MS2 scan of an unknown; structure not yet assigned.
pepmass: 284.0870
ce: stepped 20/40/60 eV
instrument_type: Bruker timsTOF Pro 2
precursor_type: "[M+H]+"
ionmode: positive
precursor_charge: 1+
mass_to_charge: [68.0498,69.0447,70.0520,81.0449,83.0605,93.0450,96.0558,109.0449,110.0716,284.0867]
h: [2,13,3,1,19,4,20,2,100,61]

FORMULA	C12H14FN3O2S
SMILES	Cc1ccc(F)cc1S(=O)(=O)N(C)c1cnn(C)c1
